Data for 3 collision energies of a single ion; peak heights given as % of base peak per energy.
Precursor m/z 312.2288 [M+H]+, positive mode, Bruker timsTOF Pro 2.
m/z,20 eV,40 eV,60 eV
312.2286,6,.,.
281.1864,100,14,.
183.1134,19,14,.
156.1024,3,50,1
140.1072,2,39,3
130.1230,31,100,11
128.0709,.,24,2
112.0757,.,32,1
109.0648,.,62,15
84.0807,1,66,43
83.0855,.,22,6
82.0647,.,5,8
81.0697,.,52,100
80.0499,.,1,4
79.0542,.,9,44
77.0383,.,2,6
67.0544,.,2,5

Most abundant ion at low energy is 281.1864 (C15H25N2O3+); at high energy it is 81.0697 (C6H9+).
fragments	281.1864 C15H25N2O3+; 183.1134 C9H15N2O2+; 156.1024 C8H14NO2+; 140.1072 C8H14NO+; 130.1230 C7H16NO+; 128.0709 C6H10NO2+; 112.0757 C6H10NO+; 109.0648 C7H9O+
formula	C16H29N3O3
smiles	CCOCC1CCN(C(=O)NC2CCCCC2C(=O)NC)C1
